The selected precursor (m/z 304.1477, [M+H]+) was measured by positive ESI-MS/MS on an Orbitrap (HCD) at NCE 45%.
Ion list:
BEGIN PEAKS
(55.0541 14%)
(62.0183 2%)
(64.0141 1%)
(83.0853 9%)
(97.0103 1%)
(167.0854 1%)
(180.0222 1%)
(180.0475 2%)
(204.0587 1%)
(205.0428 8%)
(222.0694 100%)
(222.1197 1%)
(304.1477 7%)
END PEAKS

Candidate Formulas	C16H21N3OS (-0.4 ppm), C8H23ClFN7S (-1.3 ppm), C13H19F2N3O3 (+3.2 ppm), C11H21F4N3S (+3.9 ppm), C9H18FN9S (+4.7 ppm); 14 CHNOPSFCl formulas within 5 ppm
Formula	C16H21N3OS
Fragments	222.0694 C10H12N3OS+, 83.0853 C6H11+, 55.0541 C4H7+
Rdbe	8
Smiles	O=c1[nH]c(NC2CCCCC2)nc2sc3c(c12)CCCC3
